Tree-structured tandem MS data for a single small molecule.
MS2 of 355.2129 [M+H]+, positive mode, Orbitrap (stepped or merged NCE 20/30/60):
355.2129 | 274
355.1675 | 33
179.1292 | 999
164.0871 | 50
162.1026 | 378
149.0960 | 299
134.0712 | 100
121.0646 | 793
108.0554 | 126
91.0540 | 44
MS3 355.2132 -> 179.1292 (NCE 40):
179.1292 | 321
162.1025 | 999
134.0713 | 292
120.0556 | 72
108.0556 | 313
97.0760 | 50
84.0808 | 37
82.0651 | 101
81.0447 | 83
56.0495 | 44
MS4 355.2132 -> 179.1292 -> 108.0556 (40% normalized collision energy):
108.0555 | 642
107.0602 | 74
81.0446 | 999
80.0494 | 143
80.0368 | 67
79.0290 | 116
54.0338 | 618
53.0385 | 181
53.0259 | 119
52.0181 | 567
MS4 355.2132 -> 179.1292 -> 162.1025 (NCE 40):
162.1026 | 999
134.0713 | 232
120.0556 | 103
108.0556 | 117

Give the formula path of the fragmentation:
C20H27N4O2+ -(C11H12O2)-> C9H15N4+ -(C4H9N)-> C5H6N3+
C20H27N4O2+ -(C11H12O2)-> C9H15N4+ -(H3N)-> C9H12N3+
formula: C20H26N4O2
smiles: CCC(C(=O)NC1CCCN(c2cccnn2)C1)c1ccc(OC)cc1
